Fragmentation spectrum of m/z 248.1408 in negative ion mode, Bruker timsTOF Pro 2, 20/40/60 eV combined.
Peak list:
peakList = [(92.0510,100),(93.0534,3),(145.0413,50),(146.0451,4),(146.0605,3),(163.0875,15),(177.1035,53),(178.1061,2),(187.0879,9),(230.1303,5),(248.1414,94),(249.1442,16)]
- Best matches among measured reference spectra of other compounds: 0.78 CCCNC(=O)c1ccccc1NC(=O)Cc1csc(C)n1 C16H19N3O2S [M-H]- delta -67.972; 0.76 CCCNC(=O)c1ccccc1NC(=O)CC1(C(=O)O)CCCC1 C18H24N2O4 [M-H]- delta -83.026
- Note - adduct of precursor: [M-H]-
- What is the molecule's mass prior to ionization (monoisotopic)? 249.1477
- Suggest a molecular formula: C13H19N3O2
- Which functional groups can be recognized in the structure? amide; primary amine; benzene ring
- Any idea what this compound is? 2-(2-aminopropanamido)-N-propylbenzamide
- Structure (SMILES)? CCCNC(=O)c1ccccc1NC(=O)C(C)N
